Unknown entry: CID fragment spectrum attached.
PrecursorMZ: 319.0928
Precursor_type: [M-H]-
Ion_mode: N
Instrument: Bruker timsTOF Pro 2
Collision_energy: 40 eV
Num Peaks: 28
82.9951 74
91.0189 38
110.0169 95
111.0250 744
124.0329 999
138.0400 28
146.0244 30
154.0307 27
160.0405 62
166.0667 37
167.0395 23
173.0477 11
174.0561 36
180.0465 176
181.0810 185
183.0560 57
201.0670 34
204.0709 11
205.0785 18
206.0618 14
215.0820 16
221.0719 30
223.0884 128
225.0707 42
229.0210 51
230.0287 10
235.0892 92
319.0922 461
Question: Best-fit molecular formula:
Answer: C16H17FN2O2S
Question: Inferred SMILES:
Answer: c1(O)cccc(F)c1C(=O)N1CCN(Cc2cccs2)CC1
Question: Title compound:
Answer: 3-fluoro-2-{4-[(thiophen-2-yl)methyl]piperazine-1-carbonyl}phenol
